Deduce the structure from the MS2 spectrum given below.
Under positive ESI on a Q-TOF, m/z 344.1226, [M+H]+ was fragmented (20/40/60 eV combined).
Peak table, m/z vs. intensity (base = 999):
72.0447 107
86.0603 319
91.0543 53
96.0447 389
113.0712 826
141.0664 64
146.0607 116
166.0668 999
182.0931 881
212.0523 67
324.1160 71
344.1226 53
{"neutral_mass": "343.1144", "precursor_ion": "C15H17F3N3O3+", "fragments": "166.0668 C9H9FNO+; 113.0712 C5H9N2O+; 96.0447 C5H6NO+", "formula": "C15H16F3N3O3", "rdbe": "8", "groups": "urea; benzene ring; trifluoromethyl", "smiles": "c1ccc(C(F)(F)F)c(OCCNC(=O)Nc2c(C)noc2C)c1", "name": "3-(3,5-dimethyl-1,2-oxazol-4-yl)-1-{2-[2-(trifluoromethyl)phenoxy]ethyl}urea"}
